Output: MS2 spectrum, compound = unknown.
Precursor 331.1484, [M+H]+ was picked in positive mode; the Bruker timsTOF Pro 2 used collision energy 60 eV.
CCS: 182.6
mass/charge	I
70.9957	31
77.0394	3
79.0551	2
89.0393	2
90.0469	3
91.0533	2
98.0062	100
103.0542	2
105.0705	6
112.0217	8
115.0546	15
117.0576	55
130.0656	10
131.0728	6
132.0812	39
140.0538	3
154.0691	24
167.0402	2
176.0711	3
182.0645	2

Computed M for [M+H]+: 331.1484 - 1.0073 = 330.1411
Candidate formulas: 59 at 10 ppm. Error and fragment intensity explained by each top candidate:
C15H23FN2O3S -0.7 ppm, 99%
C11H22N8S2 +0.7 ppm, 98%
C18H22N2O2S +2.8 ppm, 99%
C8H20F2N8O2S +4.0 ppm, 96%
C13H23ClN6S +5.4 ppm, 99%
The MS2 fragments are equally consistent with C18H22N2O2S and with C13H23ClN6S; C18H22N2O2S is the formula (+2.8 ppm, RDBE 9).
The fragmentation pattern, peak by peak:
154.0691 C8H12NS+, loss of C10H11NO2
132.0812 C9H10N+, loss of C9H13NO2S
130.0656 C9H8N+, loss of C9H15NO2S
117.0576 C8H7N+, loss of C10H16NO2S
115.0546 C9H7+, loss of C9H16N2O2S
105.0705 C8H9+, loss of C10H14N2O2S
98.0062 C4H4NS+, loss of C14H19NO2
Substructures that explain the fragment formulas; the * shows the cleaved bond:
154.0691 *Cc1csc(C(C)(C)C)n1
132.0812 *CC1CN(*)c2ccccc21
130.0656 *CC1CN(*)c2ccccc21
117.0576 *C1CN(*)c2ccccc21
Verdict: CC(C)(C)c1nc(CC(=O)N2CC(CO)c3ccccc32)cs1 (formula C18H22N2O2S).
